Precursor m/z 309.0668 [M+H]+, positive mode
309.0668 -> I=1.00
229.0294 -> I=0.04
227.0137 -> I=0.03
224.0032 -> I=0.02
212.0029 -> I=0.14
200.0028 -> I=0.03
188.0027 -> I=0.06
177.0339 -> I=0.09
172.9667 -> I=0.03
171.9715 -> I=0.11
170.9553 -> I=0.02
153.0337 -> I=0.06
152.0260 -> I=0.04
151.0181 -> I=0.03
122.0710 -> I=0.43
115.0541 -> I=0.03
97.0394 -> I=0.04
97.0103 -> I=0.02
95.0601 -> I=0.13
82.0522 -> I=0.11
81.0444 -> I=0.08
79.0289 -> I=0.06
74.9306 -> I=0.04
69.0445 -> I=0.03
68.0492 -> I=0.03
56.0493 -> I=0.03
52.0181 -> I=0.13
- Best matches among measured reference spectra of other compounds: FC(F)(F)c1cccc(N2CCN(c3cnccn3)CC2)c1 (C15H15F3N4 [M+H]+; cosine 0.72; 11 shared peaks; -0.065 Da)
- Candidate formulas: C9H19ClF2N2OS2 (-0.1 ppm), C14H14Cl2N4 (-0.1 ppm), C11H10FN6O2P (+2.7 ppm), C19H13ClO2 (-2.9 ppm), C8H18ClFN2O5S (-4.5 ppm); 40 CHNOPSFCl formulas within 5 ppm
- Chemical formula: C14H14Cl2N4
- Formula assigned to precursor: C14H15Cl2N4+
- Give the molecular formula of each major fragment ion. 212.0029 C10H8Cl2N+; 177.0339 C10H8ClN+; 171.9715 C7H4Cl2N+; 153.0337 C8H8ClN+; 122.0710 C6H8N3+; 82.0522 C4H6N2+; 81.0444 C4H5N2+; 79.0289 C4H3N2+
- Structure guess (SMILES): c1(N2CCN(c3cnccn3)CC2)ccc(Cl)c(Cl)c1
- MS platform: Orbitrap ID-X, MSn scans merged into one pseudo-MS2
- Collision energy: merged NCE 20/30/40/60
